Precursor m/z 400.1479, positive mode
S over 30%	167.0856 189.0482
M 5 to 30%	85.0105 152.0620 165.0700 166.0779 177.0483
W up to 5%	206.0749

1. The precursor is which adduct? [M+H]+
2. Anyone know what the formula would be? C24H21N3OS
3. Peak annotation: 189.0482 C10H9N2S+; 177.0483 C9H9N2S+; 167.0856 C13H11+; 166.0779 C13H10+; 165.0700 C13H9+
4. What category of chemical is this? Benzenoids > Benzene and substituted derivatives > Diphenylmethanes
5. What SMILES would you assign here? O=C(NCCc1csc(-c2ccccn2)n1)C(c1ccccc1)c1ccccc1
6. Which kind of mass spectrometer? Orbitrap ID-X
7. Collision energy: NCE 60
